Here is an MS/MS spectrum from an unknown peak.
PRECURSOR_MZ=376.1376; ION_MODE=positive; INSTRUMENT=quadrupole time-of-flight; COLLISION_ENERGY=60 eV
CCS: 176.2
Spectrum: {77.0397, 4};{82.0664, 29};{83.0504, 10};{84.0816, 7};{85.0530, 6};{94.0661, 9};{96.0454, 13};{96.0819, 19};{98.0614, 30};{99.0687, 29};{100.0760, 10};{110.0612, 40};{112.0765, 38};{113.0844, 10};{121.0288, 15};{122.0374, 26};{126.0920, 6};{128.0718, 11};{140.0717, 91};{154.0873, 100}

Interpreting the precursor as [M+H]+ gives M = 376.1376 - 1.0073, i.e. 375.1303 Da.
95 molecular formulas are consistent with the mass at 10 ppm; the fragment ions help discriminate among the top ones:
C17H20F3NO5 +2.6 ppm, 100%
C15H17N7O5 +3.2 ppm, 100%
C19H21NO7 -3.9 ppm, 100%
Candidates C17H20F3NO5 and C15H17N7O5 explain the spectrum equally; C17H20F3NO5 is correct (+2.6 ppm, RDBE 7).
Which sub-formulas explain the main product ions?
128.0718 C6H10NO2+, loss of C11H11F3O3
121.0288 C7H5O2+, loss of C10H16F3NO3
113.0844 C6H11NO+, loss of C11H10F3O4
112.0765 C6H10NO+, loss of C11H11F3O4
99.0687 C5H9NO+, loss of C12H12F3O4
98.0614 C5H8NO+, loss of C12H13F3O4
96.0819 C6H10N+, loss of C11H11F3O5
83.0504 C5H7O+, loss of C12H14F3NO4
82.0664 C5H8N+, loss of C12H13F3O5
The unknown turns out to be 1-{2,9-dioxa-6-azaspiro[4.5]decan-6-yl}-2-[2-(2,2,2-trifluoroethoxy)phenoxy]ethan-1-one; its formula is C17H20F3NO5 and its SMILES is O=C(COc1ccccc1OCC(F)(F)F)N1CCOCC12CCOC2.
